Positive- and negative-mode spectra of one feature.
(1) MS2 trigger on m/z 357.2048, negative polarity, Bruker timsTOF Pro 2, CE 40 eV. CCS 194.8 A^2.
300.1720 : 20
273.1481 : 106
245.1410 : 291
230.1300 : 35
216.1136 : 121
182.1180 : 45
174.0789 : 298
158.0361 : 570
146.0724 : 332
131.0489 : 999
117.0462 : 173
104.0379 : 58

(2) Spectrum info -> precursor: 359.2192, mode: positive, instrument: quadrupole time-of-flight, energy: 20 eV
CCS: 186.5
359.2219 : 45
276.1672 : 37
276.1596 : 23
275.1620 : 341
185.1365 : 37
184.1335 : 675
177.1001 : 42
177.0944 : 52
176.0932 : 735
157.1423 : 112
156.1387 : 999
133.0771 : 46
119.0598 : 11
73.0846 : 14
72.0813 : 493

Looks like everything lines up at 358.2121 from 357.2048 as [M-H]-, 358.2119 from 359.2192 as [M+H]+ neutral.
Question: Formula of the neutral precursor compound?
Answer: C18H26N6O2
Question: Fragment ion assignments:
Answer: from the [M-H]- precursor, 273.1481 C13H17N6O-; 182.1180 C10H16NO2-; 174.0789 C8H8N5-
Question: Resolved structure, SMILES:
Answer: c1(-c2cccc(NC(=O)C(NC(=O)CC(C)C)C(C)C)c2)nnnn1C
